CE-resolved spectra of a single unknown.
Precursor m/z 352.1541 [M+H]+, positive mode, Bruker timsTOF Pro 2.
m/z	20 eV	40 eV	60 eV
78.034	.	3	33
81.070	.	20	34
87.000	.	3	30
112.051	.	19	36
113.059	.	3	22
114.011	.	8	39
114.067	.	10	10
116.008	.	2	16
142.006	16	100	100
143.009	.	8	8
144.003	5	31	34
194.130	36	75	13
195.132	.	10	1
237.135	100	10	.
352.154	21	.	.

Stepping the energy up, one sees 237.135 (C11H17N4O2+) lose its lead to 142.006 (C6H5ClNO+).
1. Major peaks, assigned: 237.135 C11H17N4O2+, 194.130 C10H16N3O+, 142.006 C6H5ClNO+, 114.067 C4H8N3O+, 114.011 C5H5ClN+, 112.051 C4H6N3O+, 81.070 C6H9+, 78.034 C5H4N+
2. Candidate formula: C16H22ClN5O2
3. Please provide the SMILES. Cn1cc(Cl)cc1C(=O)NC1CCCCC1Cc1n[nH]c(=O)n1C
